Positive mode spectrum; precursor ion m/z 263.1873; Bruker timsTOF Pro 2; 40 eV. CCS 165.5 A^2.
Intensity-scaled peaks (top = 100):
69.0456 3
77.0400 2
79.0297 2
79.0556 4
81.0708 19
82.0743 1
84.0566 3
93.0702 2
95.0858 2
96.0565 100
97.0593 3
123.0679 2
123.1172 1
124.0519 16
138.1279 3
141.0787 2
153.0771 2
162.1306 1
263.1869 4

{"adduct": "[M+H]+", "formula": "C14H22N4O", "smiles": "Nc1ccnn1CC(=O)N1CCCC1C1CCCC1"}
